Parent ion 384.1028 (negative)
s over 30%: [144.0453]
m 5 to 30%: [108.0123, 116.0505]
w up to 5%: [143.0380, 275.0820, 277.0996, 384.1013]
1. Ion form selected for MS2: [M-H]-
2. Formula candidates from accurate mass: C19H19N3O4S (+1.2 ppm), C10H20ClN7O7 (-3.1 ppm), C9H17F6N7OS (-4.9 ppm), C11H15F4N7O4 (-5.4 ppm), C15H12F5N7 (+6.9 ppm); 134 CHNOPSFCl formulas within 10 ppm
3. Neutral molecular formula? C19H19N3O4S
4. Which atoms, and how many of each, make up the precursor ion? C19H18N3O4S-
5. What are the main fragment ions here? 144.0453 C9H6NO-; 116.0505 C8H6N-; 108.0123 C2H6NO2S-
6. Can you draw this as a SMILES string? CN(C)S(=O)(=O)c1ccccc1CNC(=O)c1cc(O)nc2ccccc12
7. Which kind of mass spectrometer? Bruker timsTOF Pro 2
8. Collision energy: 40 eV
9. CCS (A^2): 197.0
